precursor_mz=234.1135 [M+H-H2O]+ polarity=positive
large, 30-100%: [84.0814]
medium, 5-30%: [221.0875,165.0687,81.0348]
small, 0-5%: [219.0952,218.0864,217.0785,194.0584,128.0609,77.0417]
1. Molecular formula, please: C13H17NO4
2. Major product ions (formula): 84.0814 C5H10N+; 81.0348 C5H5O+
3. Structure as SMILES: O=C(O)C1CCCCN1C(=O)CCc1ccco1
4. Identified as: (2R)-1-[3-(furan-2-yl)propanoyl]piperidine-2-carboxylic acid
5. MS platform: Bruker timsTOF Pro 2
6. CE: 40 eV
7. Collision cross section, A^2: 144.6
